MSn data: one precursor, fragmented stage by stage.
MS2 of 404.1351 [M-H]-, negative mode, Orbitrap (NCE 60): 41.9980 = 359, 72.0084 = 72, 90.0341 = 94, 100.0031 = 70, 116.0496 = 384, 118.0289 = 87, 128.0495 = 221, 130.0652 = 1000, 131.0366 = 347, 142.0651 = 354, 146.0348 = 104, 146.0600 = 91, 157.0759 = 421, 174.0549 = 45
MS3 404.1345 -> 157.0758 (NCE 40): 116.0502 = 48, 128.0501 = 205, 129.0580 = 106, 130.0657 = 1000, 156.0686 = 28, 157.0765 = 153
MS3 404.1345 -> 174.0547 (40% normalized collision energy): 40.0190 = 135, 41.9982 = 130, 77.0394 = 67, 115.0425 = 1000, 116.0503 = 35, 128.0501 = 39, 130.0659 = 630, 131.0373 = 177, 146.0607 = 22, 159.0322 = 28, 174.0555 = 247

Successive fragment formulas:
C21H18N5O4- -(C13H12NO3)-> C8H6N4O-
What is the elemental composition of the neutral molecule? C21H19N5O4. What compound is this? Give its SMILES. CC(C(=O)NC(Cc1c[nH]c2ccccc12)C(=O)O)n1nnc2ccccc2c1=O.
